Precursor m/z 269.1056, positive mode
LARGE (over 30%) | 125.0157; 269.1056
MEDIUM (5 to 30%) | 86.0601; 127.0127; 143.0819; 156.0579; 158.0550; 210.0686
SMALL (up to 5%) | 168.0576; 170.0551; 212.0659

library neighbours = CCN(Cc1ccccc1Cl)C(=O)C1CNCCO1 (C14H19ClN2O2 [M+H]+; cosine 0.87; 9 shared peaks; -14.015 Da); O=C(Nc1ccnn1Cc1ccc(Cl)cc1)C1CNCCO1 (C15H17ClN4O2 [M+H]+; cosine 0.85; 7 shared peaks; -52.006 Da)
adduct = [M+H]+
neutral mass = 268.0979
candidate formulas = C13H17ClN2O2 (+1.7 ppm), C8H18Cl2N6 (+4.9 ppm), C10H17FO7 (+9.3 ppm); 22 CHNOPSFCl formulas within 10 ppm
formula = C13H17ClN2O2
rdbe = 6
smiles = CN(Cc1ccccc1Cl)C(=O)C1CNCCO1
instrument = Bruker timsTOF Pro 2
collision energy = 20 eV
ccs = 159.2
